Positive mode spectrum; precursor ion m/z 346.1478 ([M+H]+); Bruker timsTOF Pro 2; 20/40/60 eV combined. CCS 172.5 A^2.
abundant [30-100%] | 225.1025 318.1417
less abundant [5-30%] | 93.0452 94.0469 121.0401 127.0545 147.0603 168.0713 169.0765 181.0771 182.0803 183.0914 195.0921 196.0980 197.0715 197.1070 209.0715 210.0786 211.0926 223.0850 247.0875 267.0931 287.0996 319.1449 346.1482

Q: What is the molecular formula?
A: C17H17F2N5O
Q: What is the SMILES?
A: CN(C(=O)c1ccn2nnnc2c1)C(CCc1ccccc1)C(F)F
